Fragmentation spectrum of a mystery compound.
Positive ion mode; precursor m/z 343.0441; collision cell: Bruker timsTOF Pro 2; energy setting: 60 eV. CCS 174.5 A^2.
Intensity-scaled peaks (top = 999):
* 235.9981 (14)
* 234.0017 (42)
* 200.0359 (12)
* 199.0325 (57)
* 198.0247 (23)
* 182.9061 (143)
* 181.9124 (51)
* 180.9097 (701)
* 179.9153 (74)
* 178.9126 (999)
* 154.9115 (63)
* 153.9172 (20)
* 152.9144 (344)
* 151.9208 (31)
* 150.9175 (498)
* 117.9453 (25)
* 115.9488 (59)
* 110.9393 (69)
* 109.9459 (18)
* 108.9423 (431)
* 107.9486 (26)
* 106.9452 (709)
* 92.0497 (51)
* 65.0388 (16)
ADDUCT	[M+H]+
FORMULA	C15H16Cl2N2OS
GROUPS	amide; aniline nitrogen; benzene ring; thiophene; aryl chloride
SMILES	CC(C)(C)Nc1ccccc1NC(=O)c1cc(Cl)sc1Cl
NAME	N-[2-(tert-butylamino)phenyl]-2,5-dichlorothiophene-3-carboxamide
